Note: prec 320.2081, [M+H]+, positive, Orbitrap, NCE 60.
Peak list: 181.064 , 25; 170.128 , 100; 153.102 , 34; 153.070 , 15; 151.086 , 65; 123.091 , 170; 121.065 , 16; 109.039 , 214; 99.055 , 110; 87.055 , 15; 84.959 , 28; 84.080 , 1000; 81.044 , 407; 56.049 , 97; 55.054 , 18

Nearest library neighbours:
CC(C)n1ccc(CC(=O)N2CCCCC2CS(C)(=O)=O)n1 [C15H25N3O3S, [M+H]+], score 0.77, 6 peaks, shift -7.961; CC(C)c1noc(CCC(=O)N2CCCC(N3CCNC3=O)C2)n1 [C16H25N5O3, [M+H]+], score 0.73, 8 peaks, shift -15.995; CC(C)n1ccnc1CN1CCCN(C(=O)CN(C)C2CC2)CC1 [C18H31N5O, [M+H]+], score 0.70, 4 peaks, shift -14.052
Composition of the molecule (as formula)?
C16H25N5O2
Interpreted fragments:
170.128 C8H16N3O+, 151.086 C8H11N2O+, 123.091 C7H11N2+, 109.039 C5H5N2O+, 99.055 C4H7N2O+, 84.080 C5H10N+, 81.044 C4H5N2+, 56.049 C3H6N+
What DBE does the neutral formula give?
7
Top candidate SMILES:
CC(C)n1ccc(CC(=O)N2CCCC(N3CCNC3=O)C2)n1
